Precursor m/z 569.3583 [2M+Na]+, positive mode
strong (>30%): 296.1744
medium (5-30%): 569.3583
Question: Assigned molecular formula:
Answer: C16H23N3O
Question: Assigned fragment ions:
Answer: 296.1744 C16H23N3NaO+
Question: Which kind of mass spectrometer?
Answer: Bruker timsTOF Pro 2
Question: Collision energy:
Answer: 20 eV
Question: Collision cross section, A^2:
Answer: 247.8
